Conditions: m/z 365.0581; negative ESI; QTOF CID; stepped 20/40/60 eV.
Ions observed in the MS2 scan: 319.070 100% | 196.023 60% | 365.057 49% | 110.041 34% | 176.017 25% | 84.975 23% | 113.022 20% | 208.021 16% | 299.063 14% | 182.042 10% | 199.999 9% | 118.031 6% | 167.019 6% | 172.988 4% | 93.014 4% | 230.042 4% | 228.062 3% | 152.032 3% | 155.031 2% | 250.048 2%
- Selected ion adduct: [M-H]-
- Neutral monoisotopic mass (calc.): 366.0650
- Which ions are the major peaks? 319.070 C16H10F3N2O2-, 196.023 C9H7FNOS-, 110.041 C6H5FN-
- Mass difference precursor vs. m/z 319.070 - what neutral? CH2S
- What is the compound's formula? C17H13F3N2O2S
- Canonical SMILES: O=C(Nc1ccccc1F)C1CSCN1C(=O)c1ccc(F)c(F)c1
